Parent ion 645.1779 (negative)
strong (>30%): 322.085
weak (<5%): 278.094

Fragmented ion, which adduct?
[2M-H]-
Elemental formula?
C16H18ClNO4
Detected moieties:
carboxylic acid; amide; benzene ring; morpholine; aryl chloride
Proposed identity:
4-[1-(4-chlorophenyl)cyclobutanecarbonyl]morpholine-2-carboxylic acid
Connectivity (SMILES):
O=C(O)C1CN(C(=O)C2(c3ccc(Cl)cc3)CCC2)CCO1
Which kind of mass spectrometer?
Bruker timsTOF Pro 2
Energy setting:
40 eV
CCS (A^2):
241.3
